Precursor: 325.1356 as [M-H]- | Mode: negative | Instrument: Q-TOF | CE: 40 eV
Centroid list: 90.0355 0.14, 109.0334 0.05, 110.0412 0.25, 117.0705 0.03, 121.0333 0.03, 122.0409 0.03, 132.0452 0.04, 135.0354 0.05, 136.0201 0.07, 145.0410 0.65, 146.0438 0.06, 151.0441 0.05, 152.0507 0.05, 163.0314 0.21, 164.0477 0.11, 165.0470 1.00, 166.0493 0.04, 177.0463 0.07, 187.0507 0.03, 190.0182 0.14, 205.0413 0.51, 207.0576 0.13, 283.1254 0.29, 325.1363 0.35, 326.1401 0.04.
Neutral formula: C19H19FN2O2. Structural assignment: CC(=O)Nc1ccc(F)c(C(=O)N2CC(Cc3ccccc3)C2)c1. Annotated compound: N-[3-(3-benzylazetidine-1-carbonyl)-4-fluorophenyl]acetamide.
